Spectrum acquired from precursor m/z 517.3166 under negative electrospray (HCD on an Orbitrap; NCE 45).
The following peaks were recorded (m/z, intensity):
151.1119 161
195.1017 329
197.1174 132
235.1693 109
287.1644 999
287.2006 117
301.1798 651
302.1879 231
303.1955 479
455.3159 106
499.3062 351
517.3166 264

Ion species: [M-H]-. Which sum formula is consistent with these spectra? C30H46O7. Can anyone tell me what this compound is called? Ganoderic Acid C2. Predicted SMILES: C12(C)CC(=O)C3=C(C(O)CC4C3(C)CCC(O)C4(C)C)C1(C)C(O)CC2C(C)CC(=O)CC(C)C(=O)O.
